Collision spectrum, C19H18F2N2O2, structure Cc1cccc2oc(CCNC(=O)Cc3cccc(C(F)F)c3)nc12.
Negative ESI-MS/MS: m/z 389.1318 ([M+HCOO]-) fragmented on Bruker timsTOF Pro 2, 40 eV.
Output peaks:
Intense (above 30% of base peak)	146.061,141.052
Moderate (5-30%)	227.023,145.051,131.039
Faint (below 5%)	346.105,145.055
Ion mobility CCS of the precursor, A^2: 194.0
